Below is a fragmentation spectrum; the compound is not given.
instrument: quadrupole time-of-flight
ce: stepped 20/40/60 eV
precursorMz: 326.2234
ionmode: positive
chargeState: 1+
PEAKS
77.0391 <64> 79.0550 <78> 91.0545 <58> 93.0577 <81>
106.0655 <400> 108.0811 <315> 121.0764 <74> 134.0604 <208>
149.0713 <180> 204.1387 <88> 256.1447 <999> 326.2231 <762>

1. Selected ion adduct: [M+H]+
2. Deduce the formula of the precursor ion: C20H28N3O+
3. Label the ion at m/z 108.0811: C7H10N+
4. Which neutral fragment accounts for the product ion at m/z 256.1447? C5H10
5. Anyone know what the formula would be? C20H27N3O
6. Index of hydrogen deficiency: 9
7. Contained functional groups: amide; aniline nitrogen; benzene ring; pyridine
8. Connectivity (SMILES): Cc1cnccc1CNC(=O)c1cccc(NC(C)C(C)C)c1C
9. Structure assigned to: 2-methyl-3-[(3-methylbutan-2-yl)amino]-N-[(3-methylpyridin-4-yl)methyl]benzamide
